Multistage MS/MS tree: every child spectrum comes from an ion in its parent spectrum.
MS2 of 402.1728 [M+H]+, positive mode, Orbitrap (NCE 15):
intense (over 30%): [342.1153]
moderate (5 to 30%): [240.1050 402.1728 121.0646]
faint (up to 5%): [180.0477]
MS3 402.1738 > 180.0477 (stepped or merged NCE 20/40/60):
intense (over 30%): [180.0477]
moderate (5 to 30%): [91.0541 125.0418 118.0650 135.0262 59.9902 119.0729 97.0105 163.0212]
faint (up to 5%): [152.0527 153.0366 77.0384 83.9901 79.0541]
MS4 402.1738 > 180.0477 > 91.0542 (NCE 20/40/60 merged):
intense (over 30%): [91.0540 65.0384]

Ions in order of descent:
C22H28NO4S+ -(C13H18O3)-> C9H10NOS+ -(C2H3NOS)-> C7H7+
- Formula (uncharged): C22H27NO4S
- Give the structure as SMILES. N(C(=O)CCc1ccc(OC)cc1)c1sc2c(c1C(=O)OCCC)CCCC2
